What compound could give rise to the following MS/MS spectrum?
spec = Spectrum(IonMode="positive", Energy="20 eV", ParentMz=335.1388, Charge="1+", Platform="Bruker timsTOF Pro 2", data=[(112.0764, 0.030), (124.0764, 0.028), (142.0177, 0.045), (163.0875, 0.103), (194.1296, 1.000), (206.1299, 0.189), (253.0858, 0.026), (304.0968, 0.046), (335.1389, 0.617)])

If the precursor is [M+H]+, then M = 335.1388 - 1.0073 = 334.1315 Da.
64 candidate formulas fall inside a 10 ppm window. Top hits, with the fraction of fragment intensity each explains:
C10H16F2N8O3 +0.5 ppm, 100%
C20H18N2O3 -0.7 ppm, 100%
C15H19ClN6O +1.9 ppm, 100%
C20H18N2O3 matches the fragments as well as C15H19ClN6O; still, the formula is C15H19ClN6O (+1.9 ppm, RDBE 9).
Given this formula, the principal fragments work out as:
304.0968 C14H15ClN5O+, loss of methylamine (CH5N)
206.1299 C11H16N3O+, loss of C4H4ClN3
194.1296 C10H16N3O+, loss of C5H4ClN3
142.0177 C5H5ClN3+, loss of C10H15N3O
Portions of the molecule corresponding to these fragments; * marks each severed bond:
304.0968 *C(=O)CCC(CNc1ncc(Cl)cn1)C(*)c1nccn1C
206.1299 *CC1CCC(=O)N(C)C1c1nccn1C
194.1296 *C1CCC(=O)N(C)C1c1nccn1C
142.0177 *CNc1ncc(Cl)cn1
Top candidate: (5R,6S)-5-{[(5-chloropyrimidin-2-yl)amino]methyl}-1-methyl-6-(1-methyl-1H-imidazol-2-yl)piperidin-2-one, C15H19ClN6O, SMILES CN1C(=O)CCC(CNc2ncc(Cl)cn2)C1c1nccn1C
